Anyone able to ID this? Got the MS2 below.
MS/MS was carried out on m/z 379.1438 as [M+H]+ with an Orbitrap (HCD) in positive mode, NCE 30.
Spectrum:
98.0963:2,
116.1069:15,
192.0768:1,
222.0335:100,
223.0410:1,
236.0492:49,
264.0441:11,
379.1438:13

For [M+H]+ the neutral molecule weighs 379.1438 - 1.0073 = 378.1365.
formula_candidates=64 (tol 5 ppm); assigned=C17H22N4O4S; error=+0.9 ppm; rdbe=9
Reading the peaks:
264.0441 C11H10N3O3S+, loss of C6H13NO
236.0492 C10H10N3O2S+, loss of C7H13NO2
222.0335 C9H8N3O2S+, loss of C8H15NO2
116.1069 C6H14NO+, loss of C11H9N3O3S
Interpreted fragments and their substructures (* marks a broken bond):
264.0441 *C(=O)CSc1ccnc2c1c(=O)n(C)c(=O)n2C
236.0492 *CSc1ccnc2c1c(=O)n(C)c(=O)n2C
222.0335 *Sc1ccnc2c1c(=O)n(C)c(=O)n2C
116.1069 *N1CC(C)OC(C)C1
What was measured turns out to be CC1CN(C(=O)CSc2ccnc3c2c(=O)n(C)c(=O)n3C)CC(C)O1, i.e. C17H22N4O4S.
